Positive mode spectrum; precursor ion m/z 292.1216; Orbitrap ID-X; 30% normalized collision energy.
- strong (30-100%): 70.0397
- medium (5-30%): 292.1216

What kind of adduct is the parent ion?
[M+H]+
What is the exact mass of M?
291.1138
Formula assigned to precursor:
C15H19ClN3O+
Identify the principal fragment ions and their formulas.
70.0397 C2H4N3+
Interpret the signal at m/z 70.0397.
C2H4N3+
Interpret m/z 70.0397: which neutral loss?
C13H15ClO
Formula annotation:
C15H18ClN3O
Count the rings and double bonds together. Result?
8
Molecule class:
Phenylpropanoids and polyketides / Cinnamyl alcohols
Which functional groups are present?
alcohol, benzene ring, aryl chloride
Translate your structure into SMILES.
CC(C)(C)C(O)C(=Cc1ccc(Cl)cc1)n1cncn1
What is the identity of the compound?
Uniconazole
